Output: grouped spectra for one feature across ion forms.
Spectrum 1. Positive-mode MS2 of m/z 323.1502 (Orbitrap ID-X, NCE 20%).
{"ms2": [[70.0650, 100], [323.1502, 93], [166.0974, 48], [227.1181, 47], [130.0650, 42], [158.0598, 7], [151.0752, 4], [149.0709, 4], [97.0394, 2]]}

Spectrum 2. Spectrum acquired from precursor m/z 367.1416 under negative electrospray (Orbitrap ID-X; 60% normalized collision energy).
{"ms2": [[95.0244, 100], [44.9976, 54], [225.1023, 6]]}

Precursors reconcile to 322.1429 from 323.1502 as [M+H]+; 322.1434 from 367.1416 as [M+HCOO]-.
1. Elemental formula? C18H18N4O2
2. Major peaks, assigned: from the [M+HCOO]- precursor, 225.1023 C14H13N2O-
3. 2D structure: O=C(Cc1c[nH]c2ccccc12)N1CCC(Oc2cnccn2)C1
